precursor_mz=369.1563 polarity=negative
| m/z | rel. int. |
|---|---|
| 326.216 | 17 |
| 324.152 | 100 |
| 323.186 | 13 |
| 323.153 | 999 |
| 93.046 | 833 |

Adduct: [M+HCOO]-
Candidate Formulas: C13H21ClN8 (+1.0 ppm), C18H20N4O2 (-1.6 ppm), C13H20F4N4O (+2.4 ppm), C15H29FO2S2 (-3.7 ppm), C14H28O6S (-7.9 ppm); 31 CHNOPSFCl formulas within 10 ppm
Formula: C18H20N4O2
Groups: amide, urea, benzene ring, pyridine, piperidine
Smiles: O=C(Nc1ccncc1)NC1CCCN(C(=O)c2ccccc2)C1
Instrument: Bruker timsTOF Pro 2
Collision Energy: 20 eV
Ccs: 189.9
